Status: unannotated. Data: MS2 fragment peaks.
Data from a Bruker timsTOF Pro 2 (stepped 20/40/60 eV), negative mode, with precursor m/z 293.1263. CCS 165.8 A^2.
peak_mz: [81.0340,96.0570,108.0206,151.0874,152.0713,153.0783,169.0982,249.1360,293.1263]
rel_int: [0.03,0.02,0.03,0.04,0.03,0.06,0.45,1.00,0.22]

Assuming [M-H]-, what neutral mass results? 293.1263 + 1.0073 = 294.1336 Da.
23 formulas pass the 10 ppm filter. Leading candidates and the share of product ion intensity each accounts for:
C10H19FN4O5 -1.3 ppm, 98%
C13H18N4O4 +2.6 ppm, 100%
C11H23N2O5P -3.0 ppm, 100%
C12H21F2N2O2P +9.2 ppm, 100%
Result: C13H18N4O4 (+2.6 ppm, RDBE 7). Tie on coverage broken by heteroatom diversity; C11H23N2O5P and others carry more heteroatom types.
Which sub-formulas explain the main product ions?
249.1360 C12H17N4O2-, loss of carbon dioxide (CO2)
169.0982 C8H13N2O2-, loss of C5H4N2O2
153.0783 C6H9N4O-, loss of C7H8O3
151.0874 C8H11N2O-, loss of C5H6N2O3
81.0340 C5H5O-, loss of C8H12N4O3
Bond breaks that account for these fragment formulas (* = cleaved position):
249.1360 *Cn1ccc(NC(=O)CN2CCCCCC2=O)n1
169.0982 *NC(=O)CN1CCCCCC1=O
81.0340 *CCCCC(*)=O
Structure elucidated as O=C(O)Cn1ccc(NC(=O)CN2CCCCCC2=O)n1; its formula is C13H18N4O4.
